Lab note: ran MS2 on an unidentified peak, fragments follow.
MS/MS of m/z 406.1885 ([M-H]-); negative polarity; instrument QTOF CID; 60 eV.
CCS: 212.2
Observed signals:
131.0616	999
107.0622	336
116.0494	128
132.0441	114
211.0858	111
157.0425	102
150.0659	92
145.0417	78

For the [M-H]- case the neutral comes to 406.1885 + 1.0073 = 407.1958 Da.
How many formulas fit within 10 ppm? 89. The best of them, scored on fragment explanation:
C22H25N5O3 +0.1 ppm, 100%
C17H26ClN9O +2.2 ppm, 100%
C16H26N9O2P +2.6 ppm, 100%
C19H26FN5O4 -2.7 ppm, 100%
C17H25F4N5O2 +3.3 ppm, 100%
Tied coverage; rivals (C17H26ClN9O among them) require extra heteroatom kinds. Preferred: C22H25N5O3, +0.1 ppm, RDBE 13.
Fragment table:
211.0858 C13H11N2O-, loss of C9H13N3O2
157.0425 C9H5N2O-, loss of C13H19N3O2
150.0659 C7H8N3O-, loss of C15H16N2O2
131.0616 C8H7N2-, loss of C14H17N3O3
107.0622 C6H7N2-, loss of C16H17N3O3
Each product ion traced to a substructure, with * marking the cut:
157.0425 *c1nc(Cc2ccccc2)no1
150.0659 *N(*)C(=O)c1n[nH]c2c1CCC2
107.0622 *c1n[nH]c2c1CCC2
Annotation: COC1(c2nc(Cc3ccccc3)no2)CCN(C(=O)c2n[nH]c3c2CCC3)CC1, C22H25N5O3
